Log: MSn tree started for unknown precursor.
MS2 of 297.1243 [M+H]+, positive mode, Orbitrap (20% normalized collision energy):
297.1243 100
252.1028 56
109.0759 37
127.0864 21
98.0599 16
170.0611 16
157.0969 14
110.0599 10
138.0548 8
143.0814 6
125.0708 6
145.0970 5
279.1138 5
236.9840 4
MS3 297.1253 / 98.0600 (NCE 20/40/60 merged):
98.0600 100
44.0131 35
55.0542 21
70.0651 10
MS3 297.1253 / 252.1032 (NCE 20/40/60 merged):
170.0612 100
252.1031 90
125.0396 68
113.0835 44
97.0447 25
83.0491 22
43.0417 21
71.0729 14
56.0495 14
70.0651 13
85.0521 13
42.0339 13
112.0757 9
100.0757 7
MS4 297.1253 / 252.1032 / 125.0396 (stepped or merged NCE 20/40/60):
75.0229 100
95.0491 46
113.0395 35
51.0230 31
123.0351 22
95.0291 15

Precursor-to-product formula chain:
C14H18FN2O4+, minus C9H10FNO3 gives C5H8NO+
C14H18FN2O4+, minus CH3NO gives C13H15FNO3+, minus C6H9NO2 gives C7H6FO+
Q: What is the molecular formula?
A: C14H17FN2O4
Q: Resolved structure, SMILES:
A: NC(=O)C1(O)CCN(C(=O)COc2ccccc2F)CC1
